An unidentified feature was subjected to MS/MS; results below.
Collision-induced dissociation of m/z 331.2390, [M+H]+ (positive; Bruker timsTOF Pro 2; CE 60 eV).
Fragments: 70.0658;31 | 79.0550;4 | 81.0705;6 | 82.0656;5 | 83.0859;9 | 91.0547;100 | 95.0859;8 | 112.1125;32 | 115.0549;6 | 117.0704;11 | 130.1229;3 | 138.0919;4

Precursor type [M+H]+; M(neutral) = 331.2390 - 1.0073 = 330.2317 Da.
Tolerance 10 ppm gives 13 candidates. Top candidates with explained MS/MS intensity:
C13H30N8S +0.9 ppm, 87%
C20H30N2O2 +3.0 ppm, 98%
C13H27FN8O +7.7 ppm, 90%
C15H28F2N6 -8.0 ppm, 87%
Given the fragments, C20H30N2O2 is the most plausible formula (+3.0 ppm; RDBE 7).
So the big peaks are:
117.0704 C9H9+, loss of C11H22N2O2
112.1125 C7H14N+, loss of C13H17NO2
91.0547 C7H7+, loss of C13H24N2O2; benzyl/tropylium
83.0859 C6H11+, loss of C14H20N2O2
70.0658 C4H8N+, loss of C16H23NO2
For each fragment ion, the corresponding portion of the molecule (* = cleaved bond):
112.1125 *C1CCN(*)CC1(C)C
91.0547 *C(*)c1ccccc1
83.0859 *C1CCCC(*)C1
The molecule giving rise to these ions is CC1(C)CN(C(=O)NC2CCCC(c3ccccc3)C2)CCC1O (C20H30N2O2).
